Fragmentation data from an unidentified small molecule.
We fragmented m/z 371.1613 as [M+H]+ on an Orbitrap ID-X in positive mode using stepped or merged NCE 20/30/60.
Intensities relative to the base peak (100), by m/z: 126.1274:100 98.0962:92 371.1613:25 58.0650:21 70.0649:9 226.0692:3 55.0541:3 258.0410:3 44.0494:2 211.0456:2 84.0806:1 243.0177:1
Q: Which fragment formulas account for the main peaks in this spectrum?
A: 226.0692 C14H12NS+, 126.1274 C8H16N+, 98.0962 C6H12N+, 70.0649 C4H8N+, 58.0650 C3H8N+
Q: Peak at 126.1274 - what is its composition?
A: C8H16N+
Q: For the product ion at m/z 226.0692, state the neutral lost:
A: C7H15NS
Q: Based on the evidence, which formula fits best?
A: C21H26N2S2
Q: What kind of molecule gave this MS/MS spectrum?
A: Benzothiazines / Phenothiazines
Q: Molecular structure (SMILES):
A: CSc1ccc2c(c1)N(CCC1CCCCN1C)c1ccccc1S2
